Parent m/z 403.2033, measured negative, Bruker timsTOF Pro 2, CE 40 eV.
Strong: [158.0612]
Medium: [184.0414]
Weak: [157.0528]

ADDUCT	[M-H]-
CANDIDATE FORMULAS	C25H28N2O3 (+1.4 ppm), C17H32N4O5S (+3.1 ppm), C17H32F4N2O2S (-3.7 ppm), C15H34FN2O7P (+4.5 ppm), C18H35ClF2O5 (-8.7 ppm); 86 CHNOPSFCl formulas within 10 ppm
FORMULA	C25H28N2O3
FRAGMENTS	184.0414 C11H6NO2-, 158.0612 C10H8NO-, 157.0528 C10H7NO-
NAME	N-{[1-(hydroxymethyl)cyclohexyl](phenyl)methyl}-2-(2-oxo-1,2-dihydroquinolin-3-yl)acetamide
SMILES	c1ccccc1C(NC(=O)Cc1cc2ccccc2[nH]c1=O)C1(CO)CCCCC1
